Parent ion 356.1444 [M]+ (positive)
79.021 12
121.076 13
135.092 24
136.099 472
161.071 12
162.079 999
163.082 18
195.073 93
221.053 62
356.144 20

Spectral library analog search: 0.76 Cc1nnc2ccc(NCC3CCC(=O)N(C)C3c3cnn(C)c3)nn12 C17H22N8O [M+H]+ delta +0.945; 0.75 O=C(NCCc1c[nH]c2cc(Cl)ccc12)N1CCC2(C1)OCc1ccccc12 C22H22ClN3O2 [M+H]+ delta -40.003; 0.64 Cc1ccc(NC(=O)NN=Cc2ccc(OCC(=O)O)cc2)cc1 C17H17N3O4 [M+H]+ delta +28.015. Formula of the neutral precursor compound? C19H18F2N4O. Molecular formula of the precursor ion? C19H18F2N4O+. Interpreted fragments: 221.053 C11H7F2N2O+; 195.073 C10H9F2N2+; 162.079 C9H10N2O+; 136.099 C8H12N2+. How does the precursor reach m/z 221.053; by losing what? C8H11N2. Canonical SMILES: Cc1cc(NC(=O)Nc2ccc(N(C)C)cc2)c2cc(F)cc(F)c2n1. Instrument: Orbitrap ID-X. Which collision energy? NCE 30%.
